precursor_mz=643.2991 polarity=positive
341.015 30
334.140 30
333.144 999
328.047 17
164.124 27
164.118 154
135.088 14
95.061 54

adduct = [2M+Na]+
formula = C16H18N6O
smiles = Cn1cc(C2CCCN2Cc2nc(-c3ccccn3)no2)cn1
instrument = Bruker timsTOF Pro 2
collision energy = stepped 20/40/60 eV
